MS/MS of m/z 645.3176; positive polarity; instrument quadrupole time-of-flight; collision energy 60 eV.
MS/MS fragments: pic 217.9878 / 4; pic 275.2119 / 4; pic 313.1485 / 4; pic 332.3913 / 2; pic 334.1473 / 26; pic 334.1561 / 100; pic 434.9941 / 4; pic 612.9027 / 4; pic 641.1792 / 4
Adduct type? [2M+Na]+. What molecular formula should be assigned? C18H21N3O2.
